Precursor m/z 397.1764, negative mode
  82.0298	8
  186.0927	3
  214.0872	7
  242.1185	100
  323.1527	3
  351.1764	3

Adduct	[M+HCOO]-
Candidate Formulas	C16H25ClN6O (+1.0 ppm), C21H24N2O3 (-1.4 ppm), C12H29N6O2PS (-8.0 ppm), C19H21FN6 (-8.4 ppm); 47 CHNOPSFCl formulas within 10 ppm
Formula	C21H24N2O3
Fragments	323.1527 C20H21NO3-; 242.1185 C15H16NO2-; 214.0872 C13H12NO2-; 186.0927 C12H12NO-; 82.0298 C4H4NO-
Rdbe	11
Smiles	O=C(NCC1(c2ccccc2)CCC1)C1CC(=O)N(Cc2ccco2)C1
Name	1-[(furan-2-yl)methyl]-5-oxo-N-[(1-phenylcyclobutyl)methyl]pyrrolidine-3-carboxamide
Instrument	Bruker timsTOF Pro 2
Collision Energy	40 eV
Ccs	198.1
